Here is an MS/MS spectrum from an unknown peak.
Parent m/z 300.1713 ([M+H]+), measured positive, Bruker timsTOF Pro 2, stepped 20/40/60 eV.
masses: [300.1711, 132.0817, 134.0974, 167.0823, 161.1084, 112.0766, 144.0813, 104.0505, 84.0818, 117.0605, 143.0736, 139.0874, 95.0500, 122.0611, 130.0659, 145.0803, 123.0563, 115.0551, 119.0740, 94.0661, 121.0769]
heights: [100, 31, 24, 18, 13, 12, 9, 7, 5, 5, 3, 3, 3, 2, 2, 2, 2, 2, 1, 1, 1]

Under [M+H]+, neutral M equals 300.1713 - 1.0073 = 299.1640 Da.
Neutral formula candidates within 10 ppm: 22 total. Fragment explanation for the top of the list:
C14H22FN3O3 -1.7 ppm, 85%
C17H21N3O2 +2.2 ppm, 96%
C14H25N3O2S -9.1 ppm, 86%
Chosen: C17H21N3O2. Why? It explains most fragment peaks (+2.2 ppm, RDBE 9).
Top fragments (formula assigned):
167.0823 C8H11N2O2+, loss of C9H11N
161.1084 C10H13N2+, loss of C7H9NO2
144.0813 C10H10N+, loss of C7H12N2O2
134.0974 C9H12N+, loss of C8H10N2O2
132.0817 C9H10N+, loss of C8H12N2O2
112.0766 C6H10NO+, loss of C11H12N2O
104.0505 C7H6N+, loss of C10H16N2O2
Fragment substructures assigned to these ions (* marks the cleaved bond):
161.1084 *N1CCC=C(c2ccncc2)C1
144.0813 *CCC=C(C*)c1ccncc1
112.0766 *C1CCCCC(=O)N1
104.0505 *C=C(*)c1ccncc1
We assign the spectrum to 7-{1,2,5,6-tetrahydro-[3,4'-bipyridine]-1-carbonyl}azepan-2-one, formula C17H21N3O2, SMILES O=C1CCCCC(C(=O)N2CCC=C(c3ccncc3)C2)N1.
